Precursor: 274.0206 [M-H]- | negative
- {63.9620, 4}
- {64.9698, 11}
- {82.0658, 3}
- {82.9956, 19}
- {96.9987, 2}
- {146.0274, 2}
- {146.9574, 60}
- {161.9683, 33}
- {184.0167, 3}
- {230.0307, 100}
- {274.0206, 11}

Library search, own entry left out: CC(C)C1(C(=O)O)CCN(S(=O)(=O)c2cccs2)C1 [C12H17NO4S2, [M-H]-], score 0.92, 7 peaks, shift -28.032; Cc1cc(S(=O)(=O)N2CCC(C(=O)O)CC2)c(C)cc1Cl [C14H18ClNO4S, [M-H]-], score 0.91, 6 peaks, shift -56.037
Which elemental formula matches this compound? C10H13NO4S2
Formula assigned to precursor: C10H12NO4S2-
Neutral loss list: CO2 (carbon dioxide) to 230.0307
In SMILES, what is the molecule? O=C(O)C1CCN(S(=O)(=O)c2cccs2)CC1
MS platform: Orbitrap ID-X
CE: NCE 30
